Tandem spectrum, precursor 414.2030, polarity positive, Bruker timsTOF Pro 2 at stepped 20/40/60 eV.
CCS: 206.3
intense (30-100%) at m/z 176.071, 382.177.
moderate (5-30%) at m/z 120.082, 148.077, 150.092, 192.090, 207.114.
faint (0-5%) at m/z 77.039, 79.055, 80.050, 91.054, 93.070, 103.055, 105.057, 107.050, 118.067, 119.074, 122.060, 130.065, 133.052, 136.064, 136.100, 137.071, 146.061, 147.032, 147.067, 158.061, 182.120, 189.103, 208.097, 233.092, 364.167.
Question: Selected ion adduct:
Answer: [M+H]+
Question: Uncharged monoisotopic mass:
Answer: 413.1951
Question: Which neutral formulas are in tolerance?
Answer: C22H27N3O5 (+1.6 ppm), C22H27F4NO2 (-5.0 ppm), C22H30ClF2NO2 (+5.8 ppm); 96 CHNOPSFCl formulas within 10 ppm
Question: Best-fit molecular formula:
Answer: C22H27N3O5
Question: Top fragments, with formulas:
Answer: 382.177 C21H24N3O4+; 207.114 C11H15N2O2+; 192.090 C10H12N2O2+; 176.071 C10H10NO2+; 150.092 C9H12NO+; 148.077 C9H10NO+; 136.064 C7H8N2O+; 120.082 C8H10N+
Question: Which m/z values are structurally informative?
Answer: 77.039 = phenyl
Question: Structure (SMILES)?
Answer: CCCc1c(C(=O)Nc2ccc(OC)c(N3CCCC3=O)c2)[nH]c(C)c1C(=O)OC
